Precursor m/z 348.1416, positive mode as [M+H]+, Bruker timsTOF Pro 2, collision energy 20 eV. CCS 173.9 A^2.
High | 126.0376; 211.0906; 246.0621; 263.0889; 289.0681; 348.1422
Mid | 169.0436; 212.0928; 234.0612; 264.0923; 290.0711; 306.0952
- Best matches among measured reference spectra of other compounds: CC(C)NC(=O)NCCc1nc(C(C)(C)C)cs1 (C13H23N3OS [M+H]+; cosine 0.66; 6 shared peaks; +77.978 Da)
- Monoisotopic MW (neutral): 347.1337
- Which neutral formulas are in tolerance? C14H25N3O3S2 (+1.7 ppm), C12H27FNO5PS (+3.4 ppm), C9H17F4N7O3 (+4.1 ppm); 68 CHNOPSFCl formulas within 10 ppm
- Molecular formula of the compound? C14H25N3O3S2
- Product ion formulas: 263.0889 C10H19N2O2S2+; 211.0906 C10H15N2OS+; 126.0376 C6H8NS+
- To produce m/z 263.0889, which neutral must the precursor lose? C4H7NO
- Elucidated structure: CCN(CC)S(=O)(=O)c1ccc(CCNC(=O)NC(C)C)s1
